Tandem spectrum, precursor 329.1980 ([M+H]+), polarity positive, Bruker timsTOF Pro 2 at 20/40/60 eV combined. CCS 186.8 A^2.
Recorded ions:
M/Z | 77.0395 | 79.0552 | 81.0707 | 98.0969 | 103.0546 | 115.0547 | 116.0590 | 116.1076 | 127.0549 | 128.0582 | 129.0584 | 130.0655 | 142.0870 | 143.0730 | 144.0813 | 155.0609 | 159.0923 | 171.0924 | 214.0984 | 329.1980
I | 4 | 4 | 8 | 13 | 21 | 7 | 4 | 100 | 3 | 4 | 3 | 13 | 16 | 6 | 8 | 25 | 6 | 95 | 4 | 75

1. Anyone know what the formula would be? C18H24N4O2
2. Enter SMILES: CC1CN(C(=O)NCc2cccc(-c3cnn(C)c3)c2)CC1CO
3. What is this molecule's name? (3S,4S)-3-(hydroxymethyl)-4-methyl-N-{[3-(1-methyl-1H-pyrazol-4-yl)phenyl]methyl}pyrrolidine-1-carboxamide
